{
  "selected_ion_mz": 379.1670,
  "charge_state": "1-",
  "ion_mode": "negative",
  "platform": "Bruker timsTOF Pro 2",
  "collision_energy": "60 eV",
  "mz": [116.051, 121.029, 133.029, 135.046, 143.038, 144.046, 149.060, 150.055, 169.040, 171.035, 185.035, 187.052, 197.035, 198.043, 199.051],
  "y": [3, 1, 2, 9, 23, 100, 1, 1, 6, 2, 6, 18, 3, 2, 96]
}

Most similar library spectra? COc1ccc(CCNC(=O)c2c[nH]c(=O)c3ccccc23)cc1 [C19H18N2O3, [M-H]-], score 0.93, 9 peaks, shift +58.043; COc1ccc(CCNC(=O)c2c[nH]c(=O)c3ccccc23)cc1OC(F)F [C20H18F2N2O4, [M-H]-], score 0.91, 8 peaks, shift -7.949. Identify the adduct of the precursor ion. [M-H]-. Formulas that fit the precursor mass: C23H20N6 (-1.8 ppm), C22H24N2O4 (+1.8 ppm), C19H31ClF2OS (-2.5 ppm), C19H28ClF3O2 (+3.4 ppm), C19H26ClFN4O (-9.6 ppm); 84 CHNOPSFCl formulas within 10 ppm. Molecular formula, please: C22H24N2O4. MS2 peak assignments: 199.051 C11H7N2O2-, 187.052 C10H7N2O2-, 144.046 C9H6NO-, 143.038 C9H5NO-, 135.046 C8H7O2-. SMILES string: c1ccc2c(C(=O)NCCc3ccc(OCC)c(OCC)c3)c[nH]c(=O)c2c1. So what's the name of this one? N-[2-(3,4-diethoxyphenyl)ethyl]-1-oxo-1,2-dihydroisoquinoline-4-carboxamide.
